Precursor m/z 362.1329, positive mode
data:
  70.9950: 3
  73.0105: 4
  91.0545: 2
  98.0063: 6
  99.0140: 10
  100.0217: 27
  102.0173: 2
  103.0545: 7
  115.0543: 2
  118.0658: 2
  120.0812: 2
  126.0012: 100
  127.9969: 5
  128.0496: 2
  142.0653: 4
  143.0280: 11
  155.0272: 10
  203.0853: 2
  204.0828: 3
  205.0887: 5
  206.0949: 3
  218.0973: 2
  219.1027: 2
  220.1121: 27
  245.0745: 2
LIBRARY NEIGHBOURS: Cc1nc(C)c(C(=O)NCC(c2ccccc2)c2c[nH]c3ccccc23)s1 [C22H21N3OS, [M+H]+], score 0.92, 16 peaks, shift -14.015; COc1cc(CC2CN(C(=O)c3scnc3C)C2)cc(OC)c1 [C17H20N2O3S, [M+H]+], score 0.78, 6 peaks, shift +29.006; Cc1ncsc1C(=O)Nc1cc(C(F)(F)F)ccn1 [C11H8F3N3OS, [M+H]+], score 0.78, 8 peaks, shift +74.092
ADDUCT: [M+H]+
CANDIDATE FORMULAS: C21H19N3OS (+2.0 ppm), C12H20ClN7O4 (-2.5 ppm), C17H19N3O6 (-4.9 ppm), C10H19N9O4S (-6.8 ppm); 88 CHNOPSFCl formulas within 10 ppm
FORMULA: C21H19N3OS
SMILES: Cc1ncsc1C(=O)NCC(c1ccccc1)c1c[nH]c2ccccc12
INSTRUMENT: Bruker timsTOF Pro 2
COLLISION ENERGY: 40 eV
CCS: 189.3
